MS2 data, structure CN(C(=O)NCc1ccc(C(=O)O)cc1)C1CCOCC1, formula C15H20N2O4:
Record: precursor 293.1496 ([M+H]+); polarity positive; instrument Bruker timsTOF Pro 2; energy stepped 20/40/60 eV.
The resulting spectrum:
Low, <5%: 67.0548	77.0391 | Mid, 5-30%: 85.0653	107.0495	135.0443	209.0924 | High, >30%: 116.1074
